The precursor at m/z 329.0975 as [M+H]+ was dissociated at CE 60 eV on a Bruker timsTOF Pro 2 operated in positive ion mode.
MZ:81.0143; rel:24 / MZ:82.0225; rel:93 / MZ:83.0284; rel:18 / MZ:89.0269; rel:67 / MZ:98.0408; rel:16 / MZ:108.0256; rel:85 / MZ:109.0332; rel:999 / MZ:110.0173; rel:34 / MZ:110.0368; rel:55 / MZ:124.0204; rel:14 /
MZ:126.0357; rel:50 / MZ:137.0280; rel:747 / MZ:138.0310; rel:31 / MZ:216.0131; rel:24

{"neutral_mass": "328.0893", "formula": "C14H17FN2O4S", "precursor_ion": "C14H18FN2O4S+", "groups": "amide; aniline nitrogen; sulfonamide; benzene ring; morpholine; aryl fluoride", "smiles": "CS(=O)(=O)Nc1cc(C(=O)N2CCOCC23CC3)ccc1F"}
